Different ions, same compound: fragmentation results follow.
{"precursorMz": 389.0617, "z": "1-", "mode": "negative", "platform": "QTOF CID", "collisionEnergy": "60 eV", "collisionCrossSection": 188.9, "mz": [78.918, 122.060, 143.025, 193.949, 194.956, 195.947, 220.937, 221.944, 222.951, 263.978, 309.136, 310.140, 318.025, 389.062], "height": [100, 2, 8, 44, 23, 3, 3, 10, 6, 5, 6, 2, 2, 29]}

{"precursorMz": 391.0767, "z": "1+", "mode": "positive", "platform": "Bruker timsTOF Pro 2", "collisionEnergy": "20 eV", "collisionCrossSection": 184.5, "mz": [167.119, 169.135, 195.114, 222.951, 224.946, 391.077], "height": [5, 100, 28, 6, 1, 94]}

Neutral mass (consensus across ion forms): 390.0690 from 389.0617 as [M-H]-; 390.0694 from 391.0767 as [M+H]+
- Which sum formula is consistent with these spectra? C17H19BrN4O2
- Peak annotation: from the [M-H]- precursor, 221.944 C8H3BrN2O-; 194.956 C7H4BrN2-; 193.949 C7H3BrN2-; 143.025 C8H3N2O-; 78.918 Br-
- Structure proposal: CN1CCC2(CCN(C(=O)c3c[nH]c4ncc(Br)cc34)CC2)C1=O
- What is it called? 8-{5-bromo-1H-pyrrolo[2,3-b]pyridine-3-carbonyl}-2-methyl-2,8-diazaspiro[4.5]decan-1-one
